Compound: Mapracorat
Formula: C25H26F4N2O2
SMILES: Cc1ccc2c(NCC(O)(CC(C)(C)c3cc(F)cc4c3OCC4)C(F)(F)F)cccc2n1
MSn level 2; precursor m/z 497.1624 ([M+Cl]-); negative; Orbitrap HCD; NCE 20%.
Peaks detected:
DOMINANT (> 30 %): [161.0330 / 173.0715 / 308.9722 / 361.0903 / 391.1822]
INTERMEDIATE (5–30 %): [264.9833 / 497.1625]
